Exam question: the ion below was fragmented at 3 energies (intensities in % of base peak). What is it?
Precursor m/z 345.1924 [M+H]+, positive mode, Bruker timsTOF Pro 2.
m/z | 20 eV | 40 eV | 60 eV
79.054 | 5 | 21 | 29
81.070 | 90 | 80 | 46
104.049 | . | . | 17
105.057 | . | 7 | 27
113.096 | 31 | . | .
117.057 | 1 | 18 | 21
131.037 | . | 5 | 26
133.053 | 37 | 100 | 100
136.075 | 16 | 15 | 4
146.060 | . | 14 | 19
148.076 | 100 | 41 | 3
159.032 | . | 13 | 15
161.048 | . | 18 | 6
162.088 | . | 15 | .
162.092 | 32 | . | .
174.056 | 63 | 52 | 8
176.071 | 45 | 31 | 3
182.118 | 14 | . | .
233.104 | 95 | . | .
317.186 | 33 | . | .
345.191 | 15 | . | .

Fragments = 233.104 C11H13N4O2+, 136.075 C8H10NO+, 133.053 C6H5N4+, 131.037 C6H3N4+, 117.057 C8H7N+, 113.096 C7H13O+, 105.057 C7H7N+, 104.049 C7H6N+
Formula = C18H24N4O3
Smiles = COc1ccc(-n2cc(C(=O)N(C)C3CCC(OC)CC3)nn2)cc1
